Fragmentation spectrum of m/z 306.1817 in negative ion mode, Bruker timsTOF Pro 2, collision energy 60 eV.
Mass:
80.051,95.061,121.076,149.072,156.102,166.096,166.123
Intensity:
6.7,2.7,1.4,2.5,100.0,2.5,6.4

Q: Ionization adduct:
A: [M-H]-
Q: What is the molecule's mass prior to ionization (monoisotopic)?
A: 307.1896
Q: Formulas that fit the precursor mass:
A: C16H25N3O3 (-2.0 ppm), C16H28ClF2N (+3.7 ppm), C9H25N9OS (-4.2 ppm); 14 CHNOPSFCl formulas within 10 ppm
Q: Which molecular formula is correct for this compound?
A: C16H25N3O3
Q: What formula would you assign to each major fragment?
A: 166.123 C10H16NO-; 156.102 C8H14NO2-; 80.051 C5H6N-
Q: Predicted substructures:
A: carboxylic acid, amide, pyrazole
Q: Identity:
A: 1-[3-(1,3-dimethyl-1H-pyrazol-4-yl)propanamido]-4-methylcyclohexane-1-carboxylic acid
Q: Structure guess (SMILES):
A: Cc1nn(C)cc1CCC(=O)NC1(C(=O)O)CCC(C)CC1
